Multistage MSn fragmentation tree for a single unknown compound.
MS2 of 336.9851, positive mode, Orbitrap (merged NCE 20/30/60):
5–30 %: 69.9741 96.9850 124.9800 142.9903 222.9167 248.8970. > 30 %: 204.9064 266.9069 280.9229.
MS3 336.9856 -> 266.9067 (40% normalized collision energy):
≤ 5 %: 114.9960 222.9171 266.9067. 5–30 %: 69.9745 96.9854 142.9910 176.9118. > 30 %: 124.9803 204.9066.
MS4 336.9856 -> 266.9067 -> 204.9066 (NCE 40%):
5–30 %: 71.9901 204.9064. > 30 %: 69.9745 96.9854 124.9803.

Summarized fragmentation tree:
C10H14BrN2O4S+ -(C5H10)-> C5H4BrN2O4S+ -(CH2O3)-> C4H2BrN2OS+
- Which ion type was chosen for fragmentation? [M+H]+
- Give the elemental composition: C10H13BrN2O4S
- Deduced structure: n1c(NC(=O)OC(C)(C)C)sc(Br)c1C(=O)OC
